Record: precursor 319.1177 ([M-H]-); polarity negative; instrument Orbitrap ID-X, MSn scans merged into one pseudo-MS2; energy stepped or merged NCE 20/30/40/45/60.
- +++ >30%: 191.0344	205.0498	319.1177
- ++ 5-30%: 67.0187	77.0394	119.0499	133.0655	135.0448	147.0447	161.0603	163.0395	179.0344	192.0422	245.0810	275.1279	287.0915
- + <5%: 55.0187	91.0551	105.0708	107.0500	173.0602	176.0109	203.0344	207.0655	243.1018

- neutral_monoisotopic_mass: 320.1260
- State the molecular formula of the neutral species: C17H20O6
- Which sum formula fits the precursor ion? C17H19O6-
- Fragmentation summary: 275.1279 C16H19O4-; 205.0498 C11H9O4-; 191.0344 C10H7O4-
- Mass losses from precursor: CO2 (carbon dioxide) to 275.1279
- NP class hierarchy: Polyketides > Cyclic polyketides > Phthalide derivatives
- Structure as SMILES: COc1c(C)c2c(c(O)c1CC=C(C)CCC(=O)O)C(=O)OC2
- Identified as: mycophenolic acid
- Give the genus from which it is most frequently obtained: Penicillium
